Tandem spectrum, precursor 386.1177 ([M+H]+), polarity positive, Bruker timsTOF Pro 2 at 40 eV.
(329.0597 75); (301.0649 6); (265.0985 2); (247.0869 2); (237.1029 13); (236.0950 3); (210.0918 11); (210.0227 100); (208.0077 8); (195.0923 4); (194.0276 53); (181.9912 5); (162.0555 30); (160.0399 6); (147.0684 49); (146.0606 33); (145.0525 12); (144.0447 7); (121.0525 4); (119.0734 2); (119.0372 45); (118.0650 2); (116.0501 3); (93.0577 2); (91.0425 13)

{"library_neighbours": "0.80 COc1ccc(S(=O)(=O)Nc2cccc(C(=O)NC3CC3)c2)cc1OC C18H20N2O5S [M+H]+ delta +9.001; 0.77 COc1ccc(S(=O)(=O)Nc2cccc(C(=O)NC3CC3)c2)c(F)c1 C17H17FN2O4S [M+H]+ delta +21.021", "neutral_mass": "385.1096", "candidate_formulas": "C12H19N9O2S2 (+0.3 ppm), C10H19F4N3O8 (-1.0 ppm), C19H19N3O4S (+2.1 ppm), C9H23ClF2N5O5P (+2.8 ppm), C10H20ClF4N5O4 (-9.3 ppm); 134 CHNOPSFCl formulas within 10 ppm", "formula": "C19H19N3O4S", "fragments": "329.0597 C16H13N2O4S+, 210.0227 C9H8NO3S+, 194.0276 C9H8NO2S+", "groups": "amide, lactam, aniline nitrogen, sulfonamide, benzene ring", "smiles": "O=C1CCc2cc(S(=O)(=O)Nc3cccc(C(=O)NC4CC4)c3)ccc2N1"}
